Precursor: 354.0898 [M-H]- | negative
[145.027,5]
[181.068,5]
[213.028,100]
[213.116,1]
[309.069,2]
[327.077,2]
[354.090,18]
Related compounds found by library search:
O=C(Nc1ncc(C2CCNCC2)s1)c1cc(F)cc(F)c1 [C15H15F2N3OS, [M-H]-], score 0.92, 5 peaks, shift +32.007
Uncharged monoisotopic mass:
355.0966
Candidate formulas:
C10H15F6N3O4 (+1.1 ppm), C16H16F3N3OS (+1.3 ppm), C18H14F5NO (-7.0 ppm), C11H17N9OS2 (-7.5 ppm); 96 CHNOPSFCl formulas within 10 ppm
Molecular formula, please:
C16H16F3N3OS
Structure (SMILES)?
O=C(Nc1ncc(C2CCNCC2)s1)c1ccc(C(F)(F)F)cc1
Instrument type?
Bruker timsTOF Pro 2
Collision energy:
40 eV
Collision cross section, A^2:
185.8
